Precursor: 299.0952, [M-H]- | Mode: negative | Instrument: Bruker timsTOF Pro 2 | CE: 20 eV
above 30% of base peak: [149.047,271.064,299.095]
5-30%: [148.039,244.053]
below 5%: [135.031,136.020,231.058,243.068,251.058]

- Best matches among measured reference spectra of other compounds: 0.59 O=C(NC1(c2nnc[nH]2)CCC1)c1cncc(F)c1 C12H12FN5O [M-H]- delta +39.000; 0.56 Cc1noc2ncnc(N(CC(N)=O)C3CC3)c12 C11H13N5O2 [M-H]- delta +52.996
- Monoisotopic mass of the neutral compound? 300.1023
- Top-ranked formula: C15H13FN4O2
- Detected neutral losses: C2H4 (ethylene) to 271.064
- Structural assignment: c12cc(F)ccc1OCCC2Nc1ncnc2onc(C)c12
